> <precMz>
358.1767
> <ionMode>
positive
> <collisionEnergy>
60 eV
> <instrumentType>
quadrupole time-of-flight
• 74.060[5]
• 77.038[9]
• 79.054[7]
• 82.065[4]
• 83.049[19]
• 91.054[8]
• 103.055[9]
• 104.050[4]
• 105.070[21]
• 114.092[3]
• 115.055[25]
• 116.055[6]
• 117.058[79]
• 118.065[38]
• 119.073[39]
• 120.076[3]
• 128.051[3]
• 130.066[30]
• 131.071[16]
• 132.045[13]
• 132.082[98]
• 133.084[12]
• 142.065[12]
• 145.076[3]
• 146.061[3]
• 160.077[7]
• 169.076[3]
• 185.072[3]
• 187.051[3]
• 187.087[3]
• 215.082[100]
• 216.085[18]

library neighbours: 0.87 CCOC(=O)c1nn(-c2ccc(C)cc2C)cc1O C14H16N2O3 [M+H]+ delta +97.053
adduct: [M+H]+
formula: C19H23N3O4
fragments: 215.082 C12H11N2O2+, 119.073 C8H9N+, 117.058 C8H7N+
diagnostic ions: 91.054 = benzyl/tropylium, 77.038 = phenyl
name: 3-{2,6-dioxa-9-azaspiro[4.5]decane-9-carbonyl}-1-(2-ethylphenyl)-1H-pyrazol-4-ol
smiles: c1(O)cn(-c2ccccc2CC)nc1C(=O)N1CCOC2(CCOC2)C1
